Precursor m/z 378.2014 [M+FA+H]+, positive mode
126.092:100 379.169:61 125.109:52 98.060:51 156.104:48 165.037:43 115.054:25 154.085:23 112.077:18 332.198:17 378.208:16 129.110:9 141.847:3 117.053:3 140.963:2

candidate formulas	C15H29ClF3NO (-1.0 ppm), C16H27F2N3S (-2.2 ppm), C18H25N3O3 (-2.9 ppm), C14H29N5S2 (+6.7 ppm), C13H25N5O5 (+9.3 ppm); 25 CHNOPSFCl formulas within 10 ppm
formula	C18H25N3O3
fragments	332.198 C18H26N3O3+; 126.092 C7H12NO+; 112.077 C6H10NO+; 98.060 C5H8NO+
smiles	COc1cc(-c2noc(CN3CCCCC(CO)C3)n2)ccc1C
instrument	Bruker timsTOF Pro 2
collision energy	stepped 20/40/60 eV
ccs	194.5
